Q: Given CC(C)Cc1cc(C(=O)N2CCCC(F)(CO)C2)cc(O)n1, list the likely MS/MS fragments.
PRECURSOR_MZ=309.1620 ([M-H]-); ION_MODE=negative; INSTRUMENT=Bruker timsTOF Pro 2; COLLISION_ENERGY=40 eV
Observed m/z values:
**+++ >30%** 150.092 243.151 259.146 289.157
**++ 5-30%** 122.097 149.084 231.151 271.146
